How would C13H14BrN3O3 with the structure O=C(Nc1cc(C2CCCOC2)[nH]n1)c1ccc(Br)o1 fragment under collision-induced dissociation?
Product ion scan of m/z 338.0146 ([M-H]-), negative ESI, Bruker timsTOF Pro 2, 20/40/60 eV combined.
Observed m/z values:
strong (>30%): 338.0144 [C13H13BrN3O3-] 192.0779 [C9H10N3O2-] 78.9188 [Br-]
medium (5-30%): 258.0885 [C13H12N3O3-] 162.0679 [C8H8N3O-] 121.0282
